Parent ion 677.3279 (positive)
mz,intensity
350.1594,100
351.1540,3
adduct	[2M+Na]+
neutral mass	327.1695
formula	C17H21N5O2
precursor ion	C34H42N10NaO4+
instrument	Bruker timsTOF Pro 2
collision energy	20 eV
ccs	247.7
